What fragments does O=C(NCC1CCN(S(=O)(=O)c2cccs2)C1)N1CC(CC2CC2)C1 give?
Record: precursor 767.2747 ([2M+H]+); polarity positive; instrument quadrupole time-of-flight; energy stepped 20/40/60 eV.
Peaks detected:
95.0858 7
112.1124 12
247.0575 2
384.1413 100
CCS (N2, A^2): 264.2
